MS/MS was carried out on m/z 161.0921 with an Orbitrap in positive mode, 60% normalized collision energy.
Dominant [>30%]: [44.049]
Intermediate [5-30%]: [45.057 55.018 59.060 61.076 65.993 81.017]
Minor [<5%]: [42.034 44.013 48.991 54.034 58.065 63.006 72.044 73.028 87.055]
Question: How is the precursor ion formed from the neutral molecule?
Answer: [M+H]+
Question: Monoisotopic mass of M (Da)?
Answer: 160.0848
Question: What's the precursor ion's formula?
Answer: C6H13N2O3+
Question: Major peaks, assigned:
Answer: 59.060 C2H7N2+; 45.057 C2H7N+; 44.049 C2H6N+
Question: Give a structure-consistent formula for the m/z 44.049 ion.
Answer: C2H6N+
Question: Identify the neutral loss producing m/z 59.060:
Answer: C4H6O3
Question: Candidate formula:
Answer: C6H12N2O3
Question: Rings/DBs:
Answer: 2
Question: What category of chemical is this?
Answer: Lipids and lipid-like molecules > Fatty Acyls > Fatty acids and conjugates
Question: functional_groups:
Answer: carboxylic acid, amide
Question: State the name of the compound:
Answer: Daminozide
Question: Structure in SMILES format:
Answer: CN(C)NC(=O)CCC(=O)O
